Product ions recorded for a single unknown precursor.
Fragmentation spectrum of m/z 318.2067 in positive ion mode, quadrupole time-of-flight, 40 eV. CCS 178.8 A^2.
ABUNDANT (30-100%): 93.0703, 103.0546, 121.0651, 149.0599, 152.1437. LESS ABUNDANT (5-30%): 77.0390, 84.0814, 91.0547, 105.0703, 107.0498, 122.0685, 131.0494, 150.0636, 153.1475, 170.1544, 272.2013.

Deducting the [M+H]+ adduct from the precursor gives 318.2067 - 1.0073 = 317.1994 Da.
A 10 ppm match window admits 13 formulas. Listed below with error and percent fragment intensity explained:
C19H27NO3 +1.0 ppm, 95%
C12H27N7OS -1.1 ppm, 60%
C13H28N5O2P +4.3 ppm, 61%
C15H23N7O +9.5 ppm, 75%
No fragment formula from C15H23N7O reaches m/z 272.2013, yet C19H27NO3 explains it as C18H26NO+.
C19H27NO3 explains the most fragment signal, so it is taken as the formula (+1.0 ppm, 7 rings plus double bonds).
Explained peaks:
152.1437 C10H18N+, loss of C9H10O3
149.0599 C9H9O2+, loss of C10H19NO
131.0494 C9H7O+, loss of C10H21NO2
121.0651 C8H9O+, loss of C11H19NO2
103.0546 C8H7+, loss of C11H21NO3
93.0703 C7H9+, loss of C12H19NO3
91.0547 C7H7+, loss of C12H21NO3; benzyl/tropylium
Fragment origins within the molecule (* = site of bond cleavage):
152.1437 *C1CCN(*)CC1C1CCCC1
149.0599 *C(C(=O)O)c1ccccc1C
131.0494 *C(=O)C(*)c1ccccc1C
103.0546 *C(*)c1ccccc1C
The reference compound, Cc1ccccc1C(C(=O)O)N1CCC(O)C(C2CCCC2)C1, has the formula C19H27NO3.
